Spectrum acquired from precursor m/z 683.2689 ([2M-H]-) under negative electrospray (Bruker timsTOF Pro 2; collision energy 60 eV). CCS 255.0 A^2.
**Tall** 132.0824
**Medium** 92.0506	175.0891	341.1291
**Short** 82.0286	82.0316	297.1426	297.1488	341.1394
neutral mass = 342.1380
formula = C19H19FN2O3
rdbe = 11
smiles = O=C(O)C1CCC(=O)N(CCc2ccc(F)cc2)C1c1ccncc1
